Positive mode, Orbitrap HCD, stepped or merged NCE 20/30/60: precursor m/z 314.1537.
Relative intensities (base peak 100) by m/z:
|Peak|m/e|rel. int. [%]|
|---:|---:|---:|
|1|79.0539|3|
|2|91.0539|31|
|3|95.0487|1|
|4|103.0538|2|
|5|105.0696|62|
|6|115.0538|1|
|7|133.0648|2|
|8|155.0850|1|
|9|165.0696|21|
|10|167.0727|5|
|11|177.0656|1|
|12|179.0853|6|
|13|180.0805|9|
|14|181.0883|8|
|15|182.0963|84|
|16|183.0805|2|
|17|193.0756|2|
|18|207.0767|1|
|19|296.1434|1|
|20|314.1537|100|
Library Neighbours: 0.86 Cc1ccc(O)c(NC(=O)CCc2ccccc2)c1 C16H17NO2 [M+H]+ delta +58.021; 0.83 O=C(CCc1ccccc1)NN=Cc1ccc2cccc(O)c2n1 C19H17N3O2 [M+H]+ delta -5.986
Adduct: [M+H]+
Candidate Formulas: C22H19NO (-0.8 ppm), C14H23N3O3S (+1.3 ppm), C12H28NO4PS (-4.0 ppm), C9H24ClN7OS (+4.0 ppm); 19 CHNOPSFCl formulas within 5 ppm
Formula: C22H19NO
Smiles: O=C(CCc1ccccc1)Nc1ccc2c(c1)Cc1ccccc1-2
